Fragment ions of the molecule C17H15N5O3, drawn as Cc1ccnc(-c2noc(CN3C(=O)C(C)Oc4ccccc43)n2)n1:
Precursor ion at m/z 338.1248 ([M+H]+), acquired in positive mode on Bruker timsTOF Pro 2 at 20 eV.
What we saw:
(120.045,5%) [C7H6NO+]
(120.056,28%)
(137.083,9%)
(147.068,8%) [C7H7N4+]
(148.076,39%) [C9H10NO+]
(163.087,15%)
(164.071,7%) [C9H10NO2+]
(174.056,2%) [C10H8NO2+]
(175.062,10%) [C8H7N4O+]
(176.071,15%) [C10H10NO2+]
(191.082,11%)
(265.109,2%)
(282.136,6%) [C15H16N5O+]
(310.131,12%) [C16H16N5O2+]
(338.126,100%) [C17H16N5O3+]
Ion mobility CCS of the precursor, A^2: 182.5
